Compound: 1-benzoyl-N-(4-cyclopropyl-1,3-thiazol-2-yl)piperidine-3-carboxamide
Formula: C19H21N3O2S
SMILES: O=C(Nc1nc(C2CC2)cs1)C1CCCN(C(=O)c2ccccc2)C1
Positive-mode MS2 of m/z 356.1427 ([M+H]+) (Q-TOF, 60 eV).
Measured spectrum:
105.034 100 C7H5O+
77.039 43 C6H5+
141.049 9 C6H9N2S+
113.018 4 C4H5N2S+
CCS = 184.2
